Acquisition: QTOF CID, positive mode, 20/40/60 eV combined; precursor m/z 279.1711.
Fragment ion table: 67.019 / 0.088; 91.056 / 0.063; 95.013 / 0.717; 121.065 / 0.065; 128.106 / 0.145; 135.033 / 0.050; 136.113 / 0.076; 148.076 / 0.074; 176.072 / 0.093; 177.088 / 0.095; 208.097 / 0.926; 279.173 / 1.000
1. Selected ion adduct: [M+H]+
2. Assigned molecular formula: C15H22N2O3
3. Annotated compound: (2S,4S)-1-(furan-2-carbonyl)-4-methoxy-2-[(pyrrolidin-1-yl)methyl]pyrrolidine
4. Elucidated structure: C1C(OC)CC(CN2CCCC2)N1C(=O)c1ccco1
